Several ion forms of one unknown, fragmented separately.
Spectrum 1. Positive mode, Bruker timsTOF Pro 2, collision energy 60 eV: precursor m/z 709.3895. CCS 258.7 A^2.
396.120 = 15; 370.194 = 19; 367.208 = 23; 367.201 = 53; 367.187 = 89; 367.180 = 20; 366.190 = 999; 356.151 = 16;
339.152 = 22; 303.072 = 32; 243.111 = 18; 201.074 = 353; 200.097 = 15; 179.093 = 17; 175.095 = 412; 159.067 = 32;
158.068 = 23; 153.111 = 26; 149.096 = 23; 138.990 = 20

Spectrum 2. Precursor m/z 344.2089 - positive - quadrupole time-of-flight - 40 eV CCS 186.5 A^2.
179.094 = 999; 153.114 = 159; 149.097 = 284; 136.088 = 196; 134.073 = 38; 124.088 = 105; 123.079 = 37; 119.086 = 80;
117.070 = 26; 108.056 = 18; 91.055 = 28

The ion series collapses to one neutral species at 343.2001 from 709.3895 as [2M+Na]+; 343.2016 from 344.2089 as [M+H]+.
formula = C18H25N5O2
fragments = from the [2M+Na]+ precursor, 366.190 C18H25N5NaO2+; 201.074 C8H10N4NaO+; 175.095 C7H12N4Na+; 159.067 C8H7N4+
smiles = COc1ccc(C)cc1C(C)NC(=O)NCCc1nnc2n1CCC2
